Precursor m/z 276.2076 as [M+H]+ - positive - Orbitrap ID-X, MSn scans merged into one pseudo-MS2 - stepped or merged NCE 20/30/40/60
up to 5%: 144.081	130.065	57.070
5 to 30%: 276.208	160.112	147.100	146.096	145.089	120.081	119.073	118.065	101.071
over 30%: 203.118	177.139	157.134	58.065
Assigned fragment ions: 203.118 C12H15N2O+; 177.139 C11H17N2+; 160.112 C11H14N+; 157.134 C8H17N2O+; 119.073 C8H9N+; 118.065 C8H8N+; 101.071 C4H9N2O+; 58.065 C3H8N+
Suggest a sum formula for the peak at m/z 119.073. C8H9N+
What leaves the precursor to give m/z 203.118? C4H11N
What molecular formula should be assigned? C16H25N3O
Structure, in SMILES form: CCC(C)NC(=O)NCC(C)N1CCc2ccccc21
